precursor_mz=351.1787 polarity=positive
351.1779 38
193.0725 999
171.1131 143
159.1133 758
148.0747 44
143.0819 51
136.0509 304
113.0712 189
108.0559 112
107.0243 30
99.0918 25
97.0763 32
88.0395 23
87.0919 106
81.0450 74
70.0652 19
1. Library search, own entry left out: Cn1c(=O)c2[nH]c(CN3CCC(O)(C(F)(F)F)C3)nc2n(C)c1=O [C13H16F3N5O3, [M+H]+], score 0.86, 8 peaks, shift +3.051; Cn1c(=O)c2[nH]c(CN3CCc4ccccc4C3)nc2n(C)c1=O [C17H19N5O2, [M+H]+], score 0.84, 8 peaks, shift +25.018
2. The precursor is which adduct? [M+H]+
3. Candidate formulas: C15H22N6O4 (+3.3 ppm), C12H26N6O4S (-6.3 ppm), C10H22F4N6O3 (+7.1 ppm), C16H23FN6S (+7.2 ppm), C17H31ClO3S (+9.1 ppm); 49 CHNOPSFCl formulas within 10 ppm
4. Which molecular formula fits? C15H22N6O4
5. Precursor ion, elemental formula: C15H23N6O4+
6. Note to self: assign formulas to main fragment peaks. 193.0725 C8H9N4O2+, 171.1131 C8H15N2O2+, 159.1133 C7H15N2O2+, 143.0819 C6H11N2O2+, 113.0712 C5H9N2O+, 97.0763 C5H9N2+, 87.0919 C4H11N2+, 81.0450 C4H5N2+
7. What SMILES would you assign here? CCOC(=O)N1CCN(Cc2nc3c([nH]2)c(=O)n(C)c(=O)n3C)CC1
8. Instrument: Bruker timsTOF Pro 2
9. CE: 20/40/60 eV combined
10. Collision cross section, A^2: 189.4
